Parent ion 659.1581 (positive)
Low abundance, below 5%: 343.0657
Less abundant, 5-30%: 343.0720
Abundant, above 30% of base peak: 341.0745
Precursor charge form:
[2M+Na]+
MolecularFormula:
C13H16F2N2O3S
Instrument:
Bruker timsTOF Pro 2
Energy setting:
stepped 20/40/60 eV
Collision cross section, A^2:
249.4
